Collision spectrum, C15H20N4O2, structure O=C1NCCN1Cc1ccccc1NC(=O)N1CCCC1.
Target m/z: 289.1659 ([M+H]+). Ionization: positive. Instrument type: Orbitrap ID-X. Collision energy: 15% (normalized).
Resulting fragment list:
strong (>30%): 72.0805 [C4H10N+] 218.0925 [C11H12N3O2+]
medium (5-30%): 132.0444 [C8H6NO+] 289.1658 [C15H21N4O2+]
